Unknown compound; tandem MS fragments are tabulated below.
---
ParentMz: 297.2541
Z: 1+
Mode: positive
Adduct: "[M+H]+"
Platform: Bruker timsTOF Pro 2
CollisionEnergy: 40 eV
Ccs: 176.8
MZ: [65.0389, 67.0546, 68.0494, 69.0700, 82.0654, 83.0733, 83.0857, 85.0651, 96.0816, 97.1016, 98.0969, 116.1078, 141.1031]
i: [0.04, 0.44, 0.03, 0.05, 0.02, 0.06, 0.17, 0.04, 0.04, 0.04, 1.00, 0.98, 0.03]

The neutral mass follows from [M+H]+ as 297.2541 - 1.0073 = 296.2468 Da.
Entry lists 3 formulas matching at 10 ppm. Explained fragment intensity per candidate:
C17H32N2O2 +1.5 ppm, 100%
C10H29FN8O +6.7 ppm, 33%
C15H31F3N2 +9.8 ppm, 0%
Final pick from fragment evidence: C17H32N2O2, at +1.5 ppm, RDBE 3.
Observed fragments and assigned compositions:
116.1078 C6H14NO+, loss of C11H19NO
98.0969 C6H12N+, loss of C11H21NO2
83.0857 C6H11+, loss of C11H22N2O2
83.0733 C5H9N+, loss of C12H24NO2
67.0546 C5H7+, loss of C12H26N2O2
Give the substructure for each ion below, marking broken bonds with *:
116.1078 *N(C)CC1CC(O)C1
Here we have 3-[(3-hydroxycyclobutyl)methyl]-3-methyl-1-{[1-(2-methylpropyl)cyclopentyl]methyl}urea, C17H32N2O2, whose SMILES is CC(C)CC1(CNC(=O)N(C)CC2CC(O)C2)CCCC1.
